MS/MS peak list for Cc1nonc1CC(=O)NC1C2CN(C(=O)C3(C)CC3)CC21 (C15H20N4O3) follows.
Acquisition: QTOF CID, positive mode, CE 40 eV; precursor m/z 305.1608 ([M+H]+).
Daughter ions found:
mz,intensity
67.043,4
78.035,3
80.050,13
82.066,100
83.050,65
84.033,4
84.082,7
96.045,12
97.040,15
100.076,6
108.045,3
112.076,16
125.071,27
136.112,3
149.071,7
Ion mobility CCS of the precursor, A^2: 180.8
